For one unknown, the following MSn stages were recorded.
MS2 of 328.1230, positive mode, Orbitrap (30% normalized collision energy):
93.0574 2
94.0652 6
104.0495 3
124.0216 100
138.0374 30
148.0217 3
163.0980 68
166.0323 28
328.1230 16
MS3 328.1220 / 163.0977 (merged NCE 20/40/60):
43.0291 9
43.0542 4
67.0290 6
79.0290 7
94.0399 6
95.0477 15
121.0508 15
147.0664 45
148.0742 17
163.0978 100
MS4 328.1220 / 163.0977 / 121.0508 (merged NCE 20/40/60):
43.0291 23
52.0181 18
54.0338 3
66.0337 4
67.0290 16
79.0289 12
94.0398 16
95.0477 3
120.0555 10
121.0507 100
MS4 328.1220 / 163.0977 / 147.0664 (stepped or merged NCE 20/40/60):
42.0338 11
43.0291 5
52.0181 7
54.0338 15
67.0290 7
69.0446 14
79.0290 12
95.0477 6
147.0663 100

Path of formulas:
C16H18N5OS+, minus C8H7NOS gives C8H11N4+, minus C3H6 gives C5H5N4+
C16H18N5OS+, minus C8H7NOS gives C8H11N4+, minus CH4 gives C7H7N4+
1. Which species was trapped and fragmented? [M+H]+
2. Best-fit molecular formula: C16H17N5OS
3. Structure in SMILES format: c1cccc(NC(=O)CSc2ccc3nnc(C(C)C)n3n2)c1
